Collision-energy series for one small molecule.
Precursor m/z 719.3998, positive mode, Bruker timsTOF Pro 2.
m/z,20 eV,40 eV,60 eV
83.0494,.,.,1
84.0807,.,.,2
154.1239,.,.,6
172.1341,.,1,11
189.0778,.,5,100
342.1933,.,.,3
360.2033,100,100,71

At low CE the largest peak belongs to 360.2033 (C18H26N5O3+); by high CE, 189.0778 (C9H9N4O+) is largest.
1. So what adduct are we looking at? [2M+H]+
2. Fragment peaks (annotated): 360.2033 C18H26N5O3+; 189.0778 C9H9N4O+; 172.1341 C9H18NO2+
3. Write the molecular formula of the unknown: C18H25N5O3
4. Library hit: N-{1,3-dimethyl-1H-pyrazolo[3,4-b]pyridin-5-yl}-7,7-dimethyl-2,6-dioxa-9-azaspiro[4.5]decane-9-carboxamide
5. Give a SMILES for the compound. Cc1nn(C)c2ncc(NC(=O)N3CC(C)(C)OC4(CCOC4)C3)cc12
